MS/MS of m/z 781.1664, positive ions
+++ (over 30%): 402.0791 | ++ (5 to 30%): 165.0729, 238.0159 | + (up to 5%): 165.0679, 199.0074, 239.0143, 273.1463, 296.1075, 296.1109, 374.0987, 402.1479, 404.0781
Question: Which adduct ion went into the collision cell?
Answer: [2M+Na]+
Question: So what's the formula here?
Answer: C18H18FNO5S
Question: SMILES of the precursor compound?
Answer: COc1cc2c(cc1F)CCC2NS(=O)(=O)c1ccc2c(c1)OCCO2
Question: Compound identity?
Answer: N-(5-fluoro-6-methoxy-2,3-dihydro-1H-inden-1-yl)-2,3-dihydro-1,4-benzodioxine-6-sulfonamide
Question: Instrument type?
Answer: Bruker timsTOF Pro 2
Question: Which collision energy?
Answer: 40 eV
Question: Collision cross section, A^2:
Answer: 267.8
